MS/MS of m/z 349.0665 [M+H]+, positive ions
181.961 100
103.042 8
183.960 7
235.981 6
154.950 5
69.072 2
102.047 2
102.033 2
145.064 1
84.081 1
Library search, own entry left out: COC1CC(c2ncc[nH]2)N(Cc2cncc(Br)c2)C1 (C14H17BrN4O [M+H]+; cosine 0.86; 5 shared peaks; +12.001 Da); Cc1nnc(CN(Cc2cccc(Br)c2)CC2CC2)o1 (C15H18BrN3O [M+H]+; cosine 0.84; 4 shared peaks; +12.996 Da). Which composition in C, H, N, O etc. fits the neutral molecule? C15H17BrN4O. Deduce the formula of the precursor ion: C15H18BrN4O+. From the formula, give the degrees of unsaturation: 9. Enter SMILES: CC1(C(=O)NCc2nc(-c3ccc(Br)cc3)n[nH]2)CCC1. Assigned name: N-{[3-(4-bromophenyl)-1H-1,2,4-triazol-5-yl]methyl}-1-methylcyclobutane-1-carboxamide. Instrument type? Bruker timsTOF Pro 2. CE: 60 eV. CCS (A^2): 179.2.
